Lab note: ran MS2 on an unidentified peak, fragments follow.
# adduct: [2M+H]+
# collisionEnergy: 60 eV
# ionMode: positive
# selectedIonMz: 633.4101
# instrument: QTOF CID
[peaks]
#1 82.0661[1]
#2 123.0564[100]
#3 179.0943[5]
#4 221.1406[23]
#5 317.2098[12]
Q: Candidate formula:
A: C16H24N6O
Q: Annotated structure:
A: Cc1c(C(=O)N2CCC(c3nncn3C(C)C)CC2)cnn1C
Q: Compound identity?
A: 1-(1,5-dimethyl-1H-pyrazole-4-carbonyl)-4-[4-(propan-2-yl)-4H-1,2,4-triazol-3-yl]piperidine
